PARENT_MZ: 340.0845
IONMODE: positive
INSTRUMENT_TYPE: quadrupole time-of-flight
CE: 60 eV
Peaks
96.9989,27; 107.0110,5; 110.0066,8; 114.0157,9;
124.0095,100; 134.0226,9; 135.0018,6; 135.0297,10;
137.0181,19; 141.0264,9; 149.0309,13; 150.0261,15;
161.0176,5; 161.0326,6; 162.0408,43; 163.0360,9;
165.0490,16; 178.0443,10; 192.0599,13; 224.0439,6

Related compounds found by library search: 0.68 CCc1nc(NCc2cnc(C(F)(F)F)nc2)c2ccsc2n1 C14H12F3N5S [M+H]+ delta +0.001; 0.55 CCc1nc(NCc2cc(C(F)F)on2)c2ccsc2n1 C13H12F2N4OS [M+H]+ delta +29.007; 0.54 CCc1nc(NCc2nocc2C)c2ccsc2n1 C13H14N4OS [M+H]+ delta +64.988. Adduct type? [M+H]+. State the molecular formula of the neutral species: C14H12F3N5S. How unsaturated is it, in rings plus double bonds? 10. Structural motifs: thiophene; pyrimidine; trifluoromethyl. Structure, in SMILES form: CCc1nc(NCc2ncc(C(F)(F)F)cn2)c2ccsc2n1.
